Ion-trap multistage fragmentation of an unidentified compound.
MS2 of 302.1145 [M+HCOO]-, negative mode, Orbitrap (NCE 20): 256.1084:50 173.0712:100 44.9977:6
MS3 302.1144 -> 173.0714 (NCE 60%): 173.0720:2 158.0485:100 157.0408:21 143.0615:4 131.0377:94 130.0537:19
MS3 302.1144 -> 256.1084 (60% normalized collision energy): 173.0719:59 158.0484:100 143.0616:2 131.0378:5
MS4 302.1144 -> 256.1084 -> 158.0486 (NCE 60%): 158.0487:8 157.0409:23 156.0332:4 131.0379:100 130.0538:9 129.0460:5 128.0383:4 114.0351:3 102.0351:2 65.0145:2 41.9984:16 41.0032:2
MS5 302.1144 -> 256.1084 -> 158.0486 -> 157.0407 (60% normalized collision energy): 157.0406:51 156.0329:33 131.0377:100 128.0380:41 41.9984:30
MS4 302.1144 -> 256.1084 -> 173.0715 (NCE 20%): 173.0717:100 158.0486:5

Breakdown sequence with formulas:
C15H16N3O4- -(C5H7NO3)-> C10H9N2O-
C15H16N3O4- -(CH2O2)-> C14H14N3O2- -(C5H8NO)-> C9H6N2O- -(H)-> C9H5N2O-
C15H16N3O4- -(CH2O2)-> C14H14N3O2- -(C4H5NO)-> C10H9N2O-
Question: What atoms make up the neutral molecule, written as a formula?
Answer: C14H15N3O2
Question: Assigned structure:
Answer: Cn1c(=O)ccc2ccc(NC(=O)NC3CC3)cc21
